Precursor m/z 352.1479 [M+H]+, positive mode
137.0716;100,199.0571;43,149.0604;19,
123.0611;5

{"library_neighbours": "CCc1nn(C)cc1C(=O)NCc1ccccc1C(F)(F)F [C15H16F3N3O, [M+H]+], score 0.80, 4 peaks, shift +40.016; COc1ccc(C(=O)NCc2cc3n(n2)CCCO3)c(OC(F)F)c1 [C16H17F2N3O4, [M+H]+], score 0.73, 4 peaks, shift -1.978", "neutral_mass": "351.1394", "candidate_formulas": "C17H19F2N3O3 (+3.3 ppm), C12H25F4N3S2 (-5.6 ppm), C14H21ClF3N5 (-8.9 ppm), C23H17N3O (+9.9 ppm); 63 CHNOPSFCl formulas within 10 ppm", "formula": "C17H19F2N3O3", "groups": "amide; benzene ring; pyrazole", "smiles": "Cc1cc(C(=O)NCc2cc3n(n2)CCCO3)cc(C)c1OC(F)F", "instrument": "Bruker timsTOF Pro 2", "collision_energy": "40 eV"}
